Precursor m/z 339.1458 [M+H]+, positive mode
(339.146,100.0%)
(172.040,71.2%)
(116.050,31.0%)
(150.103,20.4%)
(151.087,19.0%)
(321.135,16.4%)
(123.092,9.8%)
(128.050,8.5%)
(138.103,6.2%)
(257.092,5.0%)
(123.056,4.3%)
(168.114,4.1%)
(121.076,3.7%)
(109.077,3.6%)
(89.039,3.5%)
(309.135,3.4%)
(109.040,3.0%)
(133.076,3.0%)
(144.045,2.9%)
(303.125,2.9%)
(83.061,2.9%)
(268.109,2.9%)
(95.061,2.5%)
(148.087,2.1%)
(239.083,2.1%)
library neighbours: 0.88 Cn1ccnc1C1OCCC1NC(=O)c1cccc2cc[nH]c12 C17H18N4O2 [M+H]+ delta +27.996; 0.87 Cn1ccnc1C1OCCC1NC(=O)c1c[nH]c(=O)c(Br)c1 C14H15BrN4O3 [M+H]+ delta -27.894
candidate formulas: C18H18N4O3 (+1.9 ppm), C16H20F2N4S (+2.5 ppm), C15H22N4O3S (-8.1 ppm); 54 CHNOPSFCl formulas within 10 ppm
formula: C18H18N4O3
fragments: 321.135 C18H17N4O2+, 172.040 C10H6NO2+, 151.087 C8H11N2O+, 150.103 C8H12N3+, 138.103 C7H12N3+, 128.050 C9H6N+, 123.092 C7H11N2+, 116.050 C8H6N+
neutral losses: H2O (water) to 321.135
smiles: Cn1ccnc1C1OCCC1NC(=O)c1cc2ccccc2[nH]c1=O
instrument: Bruker timsTOF Pro 2
collision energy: 20/40/60 eV combined
ccs: 180.2
